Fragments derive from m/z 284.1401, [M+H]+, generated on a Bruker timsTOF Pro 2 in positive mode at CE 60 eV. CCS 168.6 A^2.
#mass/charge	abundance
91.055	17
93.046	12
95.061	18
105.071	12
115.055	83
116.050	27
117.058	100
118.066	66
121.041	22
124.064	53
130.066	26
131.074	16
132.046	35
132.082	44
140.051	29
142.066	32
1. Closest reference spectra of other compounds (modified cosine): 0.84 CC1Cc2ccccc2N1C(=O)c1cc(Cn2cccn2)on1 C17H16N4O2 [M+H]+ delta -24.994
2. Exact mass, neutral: 283.1321
3. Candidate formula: C16H17N3O2
4. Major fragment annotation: 118.066 C8H8N+, 117.058 C8H7N+, 115.055 C9H7+
5. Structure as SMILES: CC1CN(C(=O)c2cnc3n2CCOC3)c2ccccc21
